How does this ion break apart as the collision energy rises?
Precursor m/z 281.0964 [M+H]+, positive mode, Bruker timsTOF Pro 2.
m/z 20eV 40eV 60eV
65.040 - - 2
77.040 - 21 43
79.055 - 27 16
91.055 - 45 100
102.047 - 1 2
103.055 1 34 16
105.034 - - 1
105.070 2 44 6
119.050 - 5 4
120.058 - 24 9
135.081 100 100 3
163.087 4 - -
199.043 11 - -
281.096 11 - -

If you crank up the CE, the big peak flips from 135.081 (C9H11O+) to 91.055 (C7H7+).
FRAGMENTS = 199.043 C9H11O3S+, 135.081 C9H11O+, 120.058 C8H8O+, 105.070 C8H9+, 103.055 C8H7+, 91.055 C7H7+, 77.040 C6H5+
FORMULA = C13H16N2O3S
SMILES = c1(S(=O)(=O)n2cnc(C)c2)cc(OC)c(C)cc1C
